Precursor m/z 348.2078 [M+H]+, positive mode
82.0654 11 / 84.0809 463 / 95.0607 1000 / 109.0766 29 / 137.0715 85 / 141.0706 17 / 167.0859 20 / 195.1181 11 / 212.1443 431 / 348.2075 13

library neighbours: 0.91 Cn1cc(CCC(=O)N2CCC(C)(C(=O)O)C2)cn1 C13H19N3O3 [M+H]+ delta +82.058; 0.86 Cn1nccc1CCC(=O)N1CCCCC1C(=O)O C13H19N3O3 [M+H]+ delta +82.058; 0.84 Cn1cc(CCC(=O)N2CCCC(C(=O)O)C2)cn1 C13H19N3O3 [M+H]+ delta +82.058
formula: C22H25N3O
fragments: 212.1443 C15H18N+, 95.0607 C5H7N2+, 84.0809 C5H10N+
smiles: Cn1cc(CCC(=O)N2CCC(c3cccc4ccccc34)CC2)cn1
name: 3-(1-methyl-1H-pyrazol-4-yl)-1-[4-(naphthalen-1-yl)piperidin-1-yl]propan-1-one
instrument: Bruker timsTOF Pro 2
collision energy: 40 eV
ccs: 197.6
